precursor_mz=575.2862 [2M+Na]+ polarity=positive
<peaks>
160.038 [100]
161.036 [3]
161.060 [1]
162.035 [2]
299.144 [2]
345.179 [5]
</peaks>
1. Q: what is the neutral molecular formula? C15H20N2O3
2. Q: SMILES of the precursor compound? Cc1cccc(C(=O)N(CC(=O)O)C2CCCCC2)n1
3. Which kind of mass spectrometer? Bruker timsTOF Pro 2
4. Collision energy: 60 eV
5. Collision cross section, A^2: 234.0
